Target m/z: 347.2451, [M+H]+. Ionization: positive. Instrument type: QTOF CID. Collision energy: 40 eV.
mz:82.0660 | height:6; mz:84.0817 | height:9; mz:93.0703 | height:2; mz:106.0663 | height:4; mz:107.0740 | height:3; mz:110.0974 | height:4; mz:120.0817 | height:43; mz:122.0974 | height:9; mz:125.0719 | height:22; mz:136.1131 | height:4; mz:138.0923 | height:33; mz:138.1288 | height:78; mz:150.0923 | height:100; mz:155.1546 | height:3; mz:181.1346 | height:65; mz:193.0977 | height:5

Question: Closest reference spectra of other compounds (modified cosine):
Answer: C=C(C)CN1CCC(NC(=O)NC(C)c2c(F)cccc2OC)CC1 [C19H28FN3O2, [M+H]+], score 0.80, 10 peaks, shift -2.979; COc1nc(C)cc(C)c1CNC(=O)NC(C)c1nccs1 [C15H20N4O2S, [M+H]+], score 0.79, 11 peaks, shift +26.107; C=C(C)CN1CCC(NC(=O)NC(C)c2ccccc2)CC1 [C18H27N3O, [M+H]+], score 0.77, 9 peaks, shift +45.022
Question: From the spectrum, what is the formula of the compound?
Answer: C19H30N4O2
Question: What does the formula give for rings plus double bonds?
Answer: 7
Question: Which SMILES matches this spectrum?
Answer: C=C(C)CN1CCC(NC(=O)NCc2c(C)cc(C)nc2OC)CC1
